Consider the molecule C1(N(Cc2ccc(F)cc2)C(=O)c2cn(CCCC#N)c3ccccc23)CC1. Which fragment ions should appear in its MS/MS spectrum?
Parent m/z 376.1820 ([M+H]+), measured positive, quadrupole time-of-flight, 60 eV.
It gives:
144.0453;100, 211.0875;79, 109.0454;76, 116.0503;53, 143.0373;38, 130.0663;19, 129.0600;18, 89.0391;10, 143.0739;10, 83.0296;9,
157.0528;6, 158.0608;6, 156.0821;6, 170.0612;5, 155.0615;5, 115.0422;4, 222.0726;3, 166.0659;3, 167.0738;3, 252.0826;2
CCS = 188.2
